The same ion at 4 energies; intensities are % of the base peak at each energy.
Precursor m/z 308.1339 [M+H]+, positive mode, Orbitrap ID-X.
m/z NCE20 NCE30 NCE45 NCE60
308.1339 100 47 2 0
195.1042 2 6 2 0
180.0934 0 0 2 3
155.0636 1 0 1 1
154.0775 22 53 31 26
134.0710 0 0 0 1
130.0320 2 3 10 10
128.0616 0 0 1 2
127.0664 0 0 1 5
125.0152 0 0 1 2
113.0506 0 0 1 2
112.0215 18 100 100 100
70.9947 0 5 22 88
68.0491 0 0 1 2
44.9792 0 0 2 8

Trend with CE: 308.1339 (C14H19FN5S+) dominant early, 112.0215 (C5H6NS+) dominant late.
Product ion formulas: 154.0775 C7H9FN3+, 112.0215 C5H6NS+. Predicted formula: C14H18FN5S. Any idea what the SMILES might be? Cc1nc(CN2CCN(c3ncnc(C)c3F)CC2)cs1.
